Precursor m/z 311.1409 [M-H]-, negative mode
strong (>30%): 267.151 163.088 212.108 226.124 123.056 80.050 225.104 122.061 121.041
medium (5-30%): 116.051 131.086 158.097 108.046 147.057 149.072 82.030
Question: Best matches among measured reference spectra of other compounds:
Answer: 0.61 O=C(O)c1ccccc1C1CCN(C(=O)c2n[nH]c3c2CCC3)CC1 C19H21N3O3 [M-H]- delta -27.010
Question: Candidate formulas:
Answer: C11H20N8OS (+0.3 ppm), C18H20N2O3 (+2.5 ppm), C13H18F2N6O (-9.1 ppm); 36 CHNOPSFCl formulas within 10 ppm
Question: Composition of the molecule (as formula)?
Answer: C18H20N2O3
Question: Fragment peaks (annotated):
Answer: 267.151 C17H19N2O-, 225.104 C14H13N2O-, 163.088 C9H11N2O-, 123.056 C6H7N2O-, 80.050 C5H6N-
Question: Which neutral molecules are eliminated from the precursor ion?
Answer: CO2 (carbon dioxide) to 267.151
Question: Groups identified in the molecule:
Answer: carboxylic acid, amide, benzene ring, pyrrolidine
Question: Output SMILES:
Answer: CC1CC(c2ccccc2)CN1C(=O)c1ccc(C(=O)O)n1C
Question: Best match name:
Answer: 1-methyl-5-(2-methyl-4-phenylpyrrolidine-1-carbonyl)-1H-pyrrole-2-carboxylic acid
Question: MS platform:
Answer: Bruker timsTOF Pro 2
Question: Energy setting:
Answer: 40 eV
Question: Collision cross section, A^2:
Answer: 188.9
